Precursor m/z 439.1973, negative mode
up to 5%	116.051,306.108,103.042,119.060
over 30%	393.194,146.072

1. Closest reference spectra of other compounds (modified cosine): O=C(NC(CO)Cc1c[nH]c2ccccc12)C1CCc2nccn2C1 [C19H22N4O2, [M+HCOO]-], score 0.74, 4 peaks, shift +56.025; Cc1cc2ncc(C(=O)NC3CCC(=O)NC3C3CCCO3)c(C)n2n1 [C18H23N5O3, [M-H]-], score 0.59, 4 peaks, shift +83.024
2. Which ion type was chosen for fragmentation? [M+HCOO]-
3. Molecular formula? C22H26N4O3
4. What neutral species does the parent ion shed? CH2O2 (formic acid from the adduct) to 393.194
5. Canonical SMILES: Cc1cc2ncc(C(=O)NC(c3ccc4c(c3)OCCCO4)C(C)C)c(C)n2n1
6. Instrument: Bruker timsTOF Pro 2
7. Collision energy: stepped 20/40/60 eV
8. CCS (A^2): 288.0
